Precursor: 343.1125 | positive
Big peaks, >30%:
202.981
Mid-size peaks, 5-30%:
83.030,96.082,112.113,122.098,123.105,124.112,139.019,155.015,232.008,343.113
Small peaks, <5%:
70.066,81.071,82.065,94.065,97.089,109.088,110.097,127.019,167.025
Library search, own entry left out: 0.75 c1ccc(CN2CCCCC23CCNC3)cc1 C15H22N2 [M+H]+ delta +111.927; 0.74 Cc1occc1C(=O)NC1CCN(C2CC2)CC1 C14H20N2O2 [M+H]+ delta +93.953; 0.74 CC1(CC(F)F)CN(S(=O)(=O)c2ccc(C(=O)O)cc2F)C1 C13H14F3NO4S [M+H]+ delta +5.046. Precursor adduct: [M+H]+. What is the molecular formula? C15H19FN2O4S. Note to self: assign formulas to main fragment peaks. 202.981 C7H4FO4S+; 139.019 C7H4FO2+; 112.113 C7H14N+. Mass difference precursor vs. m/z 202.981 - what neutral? C8H16N2. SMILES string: CN1CCC2(CC1)CCN2S(=O)(=O)c1ccc(C(=O)O)cc1F. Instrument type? Bruker timsTOF Pro 2. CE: 40 eV. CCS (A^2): 173.5.
